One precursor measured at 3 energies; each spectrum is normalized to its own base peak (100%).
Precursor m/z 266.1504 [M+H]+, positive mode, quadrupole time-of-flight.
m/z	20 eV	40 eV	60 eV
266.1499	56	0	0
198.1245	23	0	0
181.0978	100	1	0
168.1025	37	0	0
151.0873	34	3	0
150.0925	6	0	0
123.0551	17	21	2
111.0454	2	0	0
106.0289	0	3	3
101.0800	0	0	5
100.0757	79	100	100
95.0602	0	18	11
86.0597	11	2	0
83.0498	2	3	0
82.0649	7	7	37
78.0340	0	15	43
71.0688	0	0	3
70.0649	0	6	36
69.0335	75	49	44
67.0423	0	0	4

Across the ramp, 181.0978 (C9H13N2O2+) is the base peak at the low end and 100.0757 (C5H10NO+) at the high end.
{"fragments": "198.1245 C9H16N3O2+, 181.0978 C9H13N2O2+, 168.1025 C9H14NO2+, 151.0873 C8H11N2O+, 123.0551 C6H7N2O+, 100.0757 C5H10NO+, 95.0602 C5H7N2+, 86.0597 C4H8NO+", "formula": "C13H19N3O3", "smiles": "CCc1noc(C2(NC(=O)C3CC3)CCOCC2)n1"}
